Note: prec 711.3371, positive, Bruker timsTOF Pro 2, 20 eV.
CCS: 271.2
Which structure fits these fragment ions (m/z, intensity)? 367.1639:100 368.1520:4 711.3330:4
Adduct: [2M+Na]+
Neutral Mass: 344.1736
Formula: C19H24N2O4
Fragments: 367.1639 C19H24N2NaO4+
